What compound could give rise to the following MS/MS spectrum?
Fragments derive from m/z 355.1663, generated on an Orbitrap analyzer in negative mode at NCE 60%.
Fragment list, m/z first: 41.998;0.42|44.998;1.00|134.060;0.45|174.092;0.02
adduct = [M+HCOO]-
formula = C19H22N2O2
smiles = c1cc(C)cc(C(=O)NCC(C)NC(=O)c2cccc(C)c2)c1
name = 3-methyl-N-{1-methyl-2-[(3-methylbenzoyl)amino]ethyl}benzamide
